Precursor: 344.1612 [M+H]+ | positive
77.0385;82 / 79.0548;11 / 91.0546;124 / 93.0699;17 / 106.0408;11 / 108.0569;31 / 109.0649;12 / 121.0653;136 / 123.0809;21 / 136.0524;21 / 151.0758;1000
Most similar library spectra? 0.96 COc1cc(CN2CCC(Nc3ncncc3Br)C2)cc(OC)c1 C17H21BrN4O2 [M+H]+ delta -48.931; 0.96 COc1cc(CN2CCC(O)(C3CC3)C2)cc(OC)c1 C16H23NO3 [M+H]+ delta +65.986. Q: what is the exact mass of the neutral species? 343.1532. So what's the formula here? C18H21N3O4. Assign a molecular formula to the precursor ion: C18H22N3O4+. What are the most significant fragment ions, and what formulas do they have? 151.0758 C9H11O2+; 121.0653 C8H9O+; 91.0546 C7H7+. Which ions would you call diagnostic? 91.0546 = benzyl/tropylium, 77.0385 = phenyl. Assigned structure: COc1cc(CN(C)C(=O)c2cc(=O)[nH]c(C3CC3)n2)cc(OC)c1. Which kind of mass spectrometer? Bruker timsTOF Pro 2. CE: 40 eV. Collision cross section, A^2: 183.0.
